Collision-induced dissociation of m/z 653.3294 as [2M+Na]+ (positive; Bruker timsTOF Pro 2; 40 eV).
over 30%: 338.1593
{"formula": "C16H21N5O2", "precursor_ion": "C32H42N10NaO4+"}
